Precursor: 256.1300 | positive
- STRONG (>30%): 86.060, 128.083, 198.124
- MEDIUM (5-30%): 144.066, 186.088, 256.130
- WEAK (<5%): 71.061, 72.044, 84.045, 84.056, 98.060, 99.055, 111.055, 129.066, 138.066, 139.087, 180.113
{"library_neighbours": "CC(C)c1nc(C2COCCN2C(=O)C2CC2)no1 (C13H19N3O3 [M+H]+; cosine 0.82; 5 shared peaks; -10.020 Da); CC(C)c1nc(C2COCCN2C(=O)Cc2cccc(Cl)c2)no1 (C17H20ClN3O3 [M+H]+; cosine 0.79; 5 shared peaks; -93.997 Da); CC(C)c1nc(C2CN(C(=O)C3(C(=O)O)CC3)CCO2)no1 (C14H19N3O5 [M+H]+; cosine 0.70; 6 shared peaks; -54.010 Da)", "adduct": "[M+H]+", "candidate_formulas": "C11H23ClFNS (+1.4 ppm), C12H13N7 (-2.0 ppm), C11H17N3O4 (+3.2 ppm), C9H19F2N3OS (+4.1 ppm); 14 CHNOPSFCl formulas within 10 ppm", "formula": "C11H17N3O4", "fragments": "198.124 C9H16N3O2+, 186.088 C7H12N3O3+, 144.066 C6H10NO3+, 128.083 C5H10N3O+, 86.060 C4H8NO+", "smiles": "CC(C)c1nc(C2CN(C(=O)CO)CCO2)no1", "instrument": "Bruker timsTOF Pro 2", "collision_energy": "20/40/60 eV combined", "ccs": "156.7"}
